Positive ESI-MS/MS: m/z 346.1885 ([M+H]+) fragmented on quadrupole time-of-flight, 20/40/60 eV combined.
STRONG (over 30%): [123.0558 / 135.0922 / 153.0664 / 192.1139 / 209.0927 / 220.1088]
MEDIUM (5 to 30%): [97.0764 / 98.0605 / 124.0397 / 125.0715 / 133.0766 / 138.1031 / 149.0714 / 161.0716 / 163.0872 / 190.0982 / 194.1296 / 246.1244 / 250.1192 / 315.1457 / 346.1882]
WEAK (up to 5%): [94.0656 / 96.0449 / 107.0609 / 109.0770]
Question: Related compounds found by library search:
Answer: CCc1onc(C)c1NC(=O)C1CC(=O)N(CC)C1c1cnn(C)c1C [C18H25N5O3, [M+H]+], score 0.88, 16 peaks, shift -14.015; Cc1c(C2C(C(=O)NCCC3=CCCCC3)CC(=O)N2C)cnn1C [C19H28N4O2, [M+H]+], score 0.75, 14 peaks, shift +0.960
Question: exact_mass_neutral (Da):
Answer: 345.1801
Question: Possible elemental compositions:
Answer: C16H28ClN3O3 (-2.0 ppm), C17H23N5O3 (+3.3 ppm), C13H29ClFN3O4 (-5.3 ppm), C12H29F2N5S2 (-5.9 ppm), C14H24F5N3O (-7.9 ppm); 37 CHNOPSFCl formulas within 10 ppm
Question: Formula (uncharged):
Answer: C17H23N5O3
Question: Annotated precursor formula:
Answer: C17H24N5O3+
Question: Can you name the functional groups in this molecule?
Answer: amide; lactam; pyrazole
Question: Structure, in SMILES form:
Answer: CCc1onc(C)c1NC(=O)C1CC(=O)N(C)C1c1cnn(C)c1C
